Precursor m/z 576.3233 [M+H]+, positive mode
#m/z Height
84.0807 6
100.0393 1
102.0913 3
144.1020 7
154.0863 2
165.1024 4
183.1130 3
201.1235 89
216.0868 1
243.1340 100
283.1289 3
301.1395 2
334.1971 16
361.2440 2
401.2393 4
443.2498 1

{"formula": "C25H45N5O10", "fragments": "334.1971 C14H28N3O6+, 243.1340 C11H19N2O4+, 201.1235 C9H17N2O3+, 144.1020 C7H14NO2+, 84.0807 C5H10N+", "name": "MFO-1", "smiles": "CC(=O)N(O)CCCCCNC(=O)CCC(=O)N(O)CCCCCNC(=O)CCC(=O)N(O)CCCCC(=O)O", "instrument": "Orbitrap ID-X", "collision_energy": "30% (normalized)"}
